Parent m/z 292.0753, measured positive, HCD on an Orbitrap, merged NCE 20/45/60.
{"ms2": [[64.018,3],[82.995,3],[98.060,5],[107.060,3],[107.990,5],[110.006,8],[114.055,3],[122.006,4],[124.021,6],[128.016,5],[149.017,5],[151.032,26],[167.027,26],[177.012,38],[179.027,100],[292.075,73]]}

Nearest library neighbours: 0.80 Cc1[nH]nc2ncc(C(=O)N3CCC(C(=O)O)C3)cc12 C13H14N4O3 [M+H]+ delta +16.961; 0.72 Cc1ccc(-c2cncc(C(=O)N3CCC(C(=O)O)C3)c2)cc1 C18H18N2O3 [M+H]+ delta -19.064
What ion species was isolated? [M+H]+
Provide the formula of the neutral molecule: C13H13N3O3S
Structural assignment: Cc1nsc2ncc(C(=O)N3CCC(C(=O)O)C3)cc12
Name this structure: 1-{3-methyl-[1,2]thiazolo[5,4-b]pyridine-5-carbonyl}pyrrolidine-3-carboxylic acid
